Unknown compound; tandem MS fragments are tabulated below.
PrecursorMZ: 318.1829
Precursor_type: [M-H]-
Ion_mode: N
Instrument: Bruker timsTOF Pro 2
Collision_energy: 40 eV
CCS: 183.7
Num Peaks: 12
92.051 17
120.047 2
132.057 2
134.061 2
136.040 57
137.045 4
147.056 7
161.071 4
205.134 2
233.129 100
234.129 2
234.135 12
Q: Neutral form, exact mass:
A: 319.1896
Q: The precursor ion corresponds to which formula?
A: C17H24N3O3-
Q: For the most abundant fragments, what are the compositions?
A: 233.129 C13H17N2O2-; 161.071 C9H9N2O-; 147.056 C8H7N2O-; 92.051 C6H6N-
Q: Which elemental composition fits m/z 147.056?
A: C8H7N2O-
Q: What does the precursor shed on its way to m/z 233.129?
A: C4H7NO
Q: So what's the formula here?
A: C17H25N3O3
Q: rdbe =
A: 7
Q: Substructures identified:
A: amide, urea, benzene ring, morpholine
Q: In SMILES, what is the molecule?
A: CC(C)NC(=O)Nc1cccc(C(=O)N2CCOCC2(C)C)c1
